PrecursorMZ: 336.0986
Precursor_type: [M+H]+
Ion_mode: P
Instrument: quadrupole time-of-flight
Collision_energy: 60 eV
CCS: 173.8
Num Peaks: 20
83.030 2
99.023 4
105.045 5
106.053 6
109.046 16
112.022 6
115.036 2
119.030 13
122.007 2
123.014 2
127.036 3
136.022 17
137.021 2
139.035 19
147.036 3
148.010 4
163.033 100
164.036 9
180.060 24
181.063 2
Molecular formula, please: C16H15F2N3OS
Molecular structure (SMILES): Cc1nc(NC(CO)c2ccc(F)cc2F)c2c(C)csc2n1
